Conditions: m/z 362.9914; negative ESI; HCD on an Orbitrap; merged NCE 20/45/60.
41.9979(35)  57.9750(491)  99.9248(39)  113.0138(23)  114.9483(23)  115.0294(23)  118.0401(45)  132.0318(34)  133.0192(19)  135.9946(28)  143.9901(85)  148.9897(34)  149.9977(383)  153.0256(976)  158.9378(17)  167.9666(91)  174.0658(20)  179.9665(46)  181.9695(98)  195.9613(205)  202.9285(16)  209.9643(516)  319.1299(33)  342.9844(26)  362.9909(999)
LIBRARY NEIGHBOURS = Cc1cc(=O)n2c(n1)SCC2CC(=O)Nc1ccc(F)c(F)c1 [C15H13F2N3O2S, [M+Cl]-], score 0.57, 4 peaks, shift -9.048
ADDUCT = [M-H]-
FORMULA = C15H7ClF2N4OS
FRAGMENTS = 41.9979 CNO-
DIAGNOSTIC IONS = 41.9979 = cyanate
SMILES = O=c1c2ccc(Cl)cc2nc2sc(Nc3cc(F)ccc3F)nn12
